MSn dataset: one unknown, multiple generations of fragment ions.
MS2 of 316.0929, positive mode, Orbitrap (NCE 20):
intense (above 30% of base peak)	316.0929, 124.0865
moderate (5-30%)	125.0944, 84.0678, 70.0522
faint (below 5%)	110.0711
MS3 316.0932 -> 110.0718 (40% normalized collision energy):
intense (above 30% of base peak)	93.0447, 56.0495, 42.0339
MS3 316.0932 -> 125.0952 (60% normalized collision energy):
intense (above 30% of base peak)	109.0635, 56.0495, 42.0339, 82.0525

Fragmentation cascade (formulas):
C13H16F2N3O2S+ -(C8H8F2O2S)-> C5H8N3+
Q: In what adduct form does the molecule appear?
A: [M+H]+
Q: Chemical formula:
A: C13H15F2N3O2S
Q: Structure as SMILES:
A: CCc1nn(C)cc1NS(=O)(=O)c1cc(C)c(F)cc1F
Q: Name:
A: N-(3-ethyl-1-methyl-1H-pyrazol-4-yl)-2,4-difluoro-5-methylbenzene-1-sulfonamide
